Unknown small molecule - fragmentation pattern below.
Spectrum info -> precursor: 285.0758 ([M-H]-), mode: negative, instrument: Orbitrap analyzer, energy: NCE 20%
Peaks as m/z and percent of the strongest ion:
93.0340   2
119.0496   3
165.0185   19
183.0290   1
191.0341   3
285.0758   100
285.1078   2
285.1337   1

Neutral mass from [M-H]-: 285.0758 + 1.0073 = 286.0831 Da.
Note: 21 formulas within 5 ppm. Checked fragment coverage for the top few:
C10H15N4O4P -0.1 ppm, 96%
C9H11FN6O4 +1.7 ppm, 96%
C14H16F2O2S -2.9 ppm, 100%
C16H14O5 -3.7 ppm, 100%
C7H16FN4O5P -4.0 ppm, 100%
Coverage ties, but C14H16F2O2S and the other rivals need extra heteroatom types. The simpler C16H14O5 is right (-3.7 ppm; RDBE 10).
Main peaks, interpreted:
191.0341 C10H7O4-, loss of C6H6O
165.0185 C8H5O4-, loss of C8H8O
119.0496 C8H7O-, loss of C8H6O4
Portions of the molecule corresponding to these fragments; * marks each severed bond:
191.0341 *C1CC(=O)c2c(cc(O)c(C)c2O)O1
165.0185 *Oc1cc(O)c(C)c(O)c1C(*)=O
119.0496 *CC(*)c1ccc(O)cc1
To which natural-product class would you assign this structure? Shikimates and Phenylpropanoids / Flavonoids
Structure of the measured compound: Poriol, C16H14O5, Cc1c(O)cc2c(c1O)C(=O)CC(c1ccc(O)cc1)O2.
